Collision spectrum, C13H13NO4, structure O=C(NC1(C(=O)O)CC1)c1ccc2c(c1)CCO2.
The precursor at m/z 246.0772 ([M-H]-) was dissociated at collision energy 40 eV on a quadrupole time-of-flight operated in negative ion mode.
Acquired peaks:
mz  I [%]
106.0448  2.5
119.0509  100.0
131.0483  2.5
131.0595  2.9
147.0454  15.9
158.0345  2.4
161.0608  21.5
162.0576  4.4
172.0406  6.6
173.0510  7.6
173.0599  20.0
175.0765  5.5
184.0400  18.9
200.0728  5.0
202.0844  2.2
